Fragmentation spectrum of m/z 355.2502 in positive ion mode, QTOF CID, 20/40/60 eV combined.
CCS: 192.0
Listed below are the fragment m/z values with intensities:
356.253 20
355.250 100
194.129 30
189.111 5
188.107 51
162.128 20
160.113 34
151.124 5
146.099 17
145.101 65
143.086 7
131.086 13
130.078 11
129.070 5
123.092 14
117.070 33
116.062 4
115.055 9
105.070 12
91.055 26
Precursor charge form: [M+H]+. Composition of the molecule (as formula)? C21H30N4O. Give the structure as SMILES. Cc1nn(C)c(C)c1CCCNC(=O)N1CCC(c2ccccc2)C1C.
